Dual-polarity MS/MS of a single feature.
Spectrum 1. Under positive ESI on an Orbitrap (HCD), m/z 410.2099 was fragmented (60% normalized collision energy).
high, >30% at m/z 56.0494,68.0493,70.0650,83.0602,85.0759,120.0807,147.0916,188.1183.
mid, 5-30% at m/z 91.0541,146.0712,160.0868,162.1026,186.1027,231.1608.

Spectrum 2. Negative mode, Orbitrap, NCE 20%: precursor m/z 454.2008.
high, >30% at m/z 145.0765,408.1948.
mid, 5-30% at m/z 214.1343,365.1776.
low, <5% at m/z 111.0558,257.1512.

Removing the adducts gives 409.2026 from 410.2099 as [M+H]+; 409.2026 from 454.2008 as [M+HCOO]-.
Question: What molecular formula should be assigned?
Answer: C21H24FN7O
Question: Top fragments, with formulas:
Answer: from the [M+HCOO]- precursor, 408.1948 C21H23FN7O-, 257.1512 C13H17N6-, 145.0765 C9H9N2-, 111.0558 C5H7N2O-
Question: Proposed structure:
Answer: CCc1cccc(-n2nnnc2N2CCN(C(=O)Nc3ccc(C)c(F)c3)CC2)c1
Question: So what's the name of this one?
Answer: 4-[1-(3-ETHYLPHENYL)-1H-1,2,3,4-TETRAZOL-5-YL]-N-(3-FLUORO-4-METHYLPHENYL)PIPERAZINE-1-CARBOXAMIDE
